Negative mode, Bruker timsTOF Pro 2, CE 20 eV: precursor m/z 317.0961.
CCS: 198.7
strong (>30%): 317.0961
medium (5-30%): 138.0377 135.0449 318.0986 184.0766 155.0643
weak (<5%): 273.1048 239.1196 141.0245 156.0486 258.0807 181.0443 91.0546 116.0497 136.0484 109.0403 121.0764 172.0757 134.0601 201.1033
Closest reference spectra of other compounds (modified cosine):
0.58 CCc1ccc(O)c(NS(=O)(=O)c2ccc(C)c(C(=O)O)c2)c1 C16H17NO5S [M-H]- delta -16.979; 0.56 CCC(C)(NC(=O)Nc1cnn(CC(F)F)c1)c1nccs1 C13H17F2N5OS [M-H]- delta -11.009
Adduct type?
[M-H]-
Calc. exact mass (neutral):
318.1038
MolecularFormula:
C16H18N2O3S
Give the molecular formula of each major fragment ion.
273.1048 C15H17N2OS-, 258.0807 C14H14N2OS-, 155.0643 C7H11N2S-, 138.0377 C7H8NS-, 135.0449 C8H7O2-
From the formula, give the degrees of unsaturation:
9
Contained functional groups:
carboxylic acid, amide, benzene ring, thiazole
Top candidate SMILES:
CCc1nc(C(C)NC(=O)Cc2ccc(C(=O)O)cc2)cs1
